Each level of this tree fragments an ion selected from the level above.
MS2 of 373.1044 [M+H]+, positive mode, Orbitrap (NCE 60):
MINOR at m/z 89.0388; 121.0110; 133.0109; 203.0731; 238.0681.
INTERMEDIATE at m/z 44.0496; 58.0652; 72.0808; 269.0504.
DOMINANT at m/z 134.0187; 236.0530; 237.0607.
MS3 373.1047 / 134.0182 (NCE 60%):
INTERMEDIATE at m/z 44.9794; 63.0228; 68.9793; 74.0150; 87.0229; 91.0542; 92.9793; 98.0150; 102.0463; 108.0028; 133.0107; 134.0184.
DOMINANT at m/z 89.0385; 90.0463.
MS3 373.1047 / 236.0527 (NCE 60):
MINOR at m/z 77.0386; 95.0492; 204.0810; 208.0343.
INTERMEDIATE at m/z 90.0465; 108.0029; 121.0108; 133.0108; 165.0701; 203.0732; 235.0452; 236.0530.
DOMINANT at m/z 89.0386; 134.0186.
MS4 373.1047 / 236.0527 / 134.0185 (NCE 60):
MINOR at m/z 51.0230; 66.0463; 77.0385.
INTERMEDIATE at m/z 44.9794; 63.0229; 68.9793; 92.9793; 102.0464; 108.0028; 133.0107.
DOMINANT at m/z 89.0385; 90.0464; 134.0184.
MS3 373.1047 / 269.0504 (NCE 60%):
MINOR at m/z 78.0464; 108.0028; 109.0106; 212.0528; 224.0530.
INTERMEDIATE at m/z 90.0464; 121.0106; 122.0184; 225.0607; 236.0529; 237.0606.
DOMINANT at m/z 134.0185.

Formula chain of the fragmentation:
C19H21N2O2S2+, minus C4H11NO2S gives C15H10NS+
Top-ranked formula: C19H20N2O2S2. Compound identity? N,N-diethyl-3-(2-phenyl-1,3-thiazol-4-yl)benzenesulfonamide. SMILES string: CCN(CC)S(=O)(=O)c1cccc(-c2csc(-c3ccccc3)n2)c1.
